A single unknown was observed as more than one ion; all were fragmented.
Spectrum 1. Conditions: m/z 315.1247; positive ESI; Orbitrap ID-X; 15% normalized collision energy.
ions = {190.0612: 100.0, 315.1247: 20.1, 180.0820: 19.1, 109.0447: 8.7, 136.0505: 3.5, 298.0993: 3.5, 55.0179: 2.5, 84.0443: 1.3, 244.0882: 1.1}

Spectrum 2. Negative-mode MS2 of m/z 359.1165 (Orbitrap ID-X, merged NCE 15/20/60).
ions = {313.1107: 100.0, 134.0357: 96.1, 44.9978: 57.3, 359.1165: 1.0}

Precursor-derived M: 314.1174 from 315.1247 as [M+H]+, 314.1183 from 359.1165 as [M+HCOO]-.
{"formula": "C16H15FN4O2", "fragments": "from the [M+HCOO]- precursor, 313.1107 C16H14FN4O2-, 134.0357 C6H4N3O-", "smiles": "c1(CNC(=O)CCn2ccn3nccc3c2=O)ccc(F)cc1"}
